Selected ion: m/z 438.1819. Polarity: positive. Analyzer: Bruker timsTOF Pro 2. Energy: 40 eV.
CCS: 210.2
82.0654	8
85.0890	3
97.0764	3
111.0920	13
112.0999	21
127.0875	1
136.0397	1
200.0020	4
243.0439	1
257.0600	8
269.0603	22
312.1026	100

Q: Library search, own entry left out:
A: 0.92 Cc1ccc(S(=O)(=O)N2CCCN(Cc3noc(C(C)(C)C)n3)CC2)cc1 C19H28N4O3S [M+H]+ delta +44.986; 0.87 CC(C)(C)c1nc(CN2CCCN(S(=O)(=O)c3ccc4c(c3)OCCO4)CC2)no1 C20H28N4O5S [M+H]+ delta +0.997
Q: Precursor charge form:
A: [M+H]+
Q: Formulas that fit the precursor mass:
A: C19H27N5O5S (+3.1 ppm), C22H29FNO5P (-4.8 ppm), C17H24ClF4N7 (+6.5 ppm), C19H30F3N3OS2 (-8.3 ppm), C21H28FN3O4S (-8.8 ppm); 171 CHNOPSFCl formulas within 10 ppm
Q: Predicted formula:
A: C19H27N5O5S
Q: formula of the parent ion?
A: C19H28N5O5S+
Q: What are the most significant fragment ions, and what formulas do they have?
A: 312.1026 C13H18N3O4S+, 112.0999 C6H12N2+, 111.0920 C6H11N2+, 82.0654 C5H8N+
Q: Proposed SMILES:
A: Cc1cc(S(=O)(=O)N2CCCN(Cc3noc(C(C)(C)C)n3)CC2)ccc1[N+](=O)[O-]
